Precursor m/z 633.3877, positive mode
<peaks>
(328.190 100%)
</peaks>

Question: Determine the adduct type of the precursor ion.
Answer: [2M+Na]+
Question: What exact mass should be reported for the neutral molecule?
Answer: 305.1991
Question: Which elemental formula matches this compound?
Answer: C18H27NO3
Question: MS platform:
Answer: Bruker timsTOF Pro 2
Question: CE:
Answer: 60 eV
Question: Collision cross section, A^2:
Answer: 244.7
